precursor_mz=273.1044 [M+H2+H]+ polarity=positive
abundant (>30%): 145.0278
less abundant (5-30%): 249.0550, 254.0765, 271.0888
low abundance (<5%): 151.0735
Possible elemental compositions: C9H17Cl2FN4 (+0.2 ppm), C15H11FN2O2 (+3.8 ppm), C18H10N2O (+8.0 ppm); 29 CHNOPSFCl formulas within 10 ppm. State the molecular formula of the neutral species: C15H11FN2O2. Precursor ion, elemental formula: C15H14FN2O2+. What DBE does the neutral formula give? 11. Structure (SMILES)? O=C(NCc1ncccc1F)c1coc2ccccc12. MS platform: Bruker timsTOF Pro 2. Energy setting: 20 eV.
